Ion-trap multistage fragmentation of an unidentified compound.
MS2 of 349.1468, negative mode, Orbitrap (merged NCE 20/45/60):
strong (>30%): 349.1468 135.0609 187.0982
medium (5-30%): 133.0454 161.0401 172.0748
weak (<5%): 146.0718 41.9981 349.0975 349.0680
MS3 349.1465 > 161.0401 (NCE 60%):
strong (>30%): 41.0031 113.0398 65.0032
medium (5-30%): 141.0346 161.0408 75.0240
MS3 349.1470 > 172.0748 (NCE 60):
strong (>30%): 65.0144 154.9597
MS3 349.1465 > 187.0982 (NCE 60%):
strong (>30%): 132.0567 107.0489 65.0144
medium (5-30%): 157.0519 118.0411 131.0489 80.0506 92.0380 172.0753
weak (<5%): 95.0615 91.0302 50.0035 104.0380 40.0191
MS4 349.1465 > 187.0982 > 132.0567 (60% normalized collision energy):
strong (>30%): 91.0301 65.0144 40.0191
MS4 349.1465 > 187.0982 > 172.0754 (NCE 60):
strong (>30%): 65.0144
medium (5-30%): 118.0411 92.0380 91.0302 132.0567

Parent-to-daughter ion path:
C20H18FN4O- -(C11H10FO)-> C9H8N4-
C20H18FN4O- -(C10H7FO)-> C10H11N4- -(C3H5N)-> C7H6N3-
C20H18FN4O- -(C10H7FO)-> C10H11N4- -(CH3)-> C9H8N4-
Adduct: [M-H]-
Formula: C20H19FN4O
Smiles: Cc1cc(C)n(-c2ccc(NC(=O)C3CC3c3ccc(F)cc3)cn2)n1
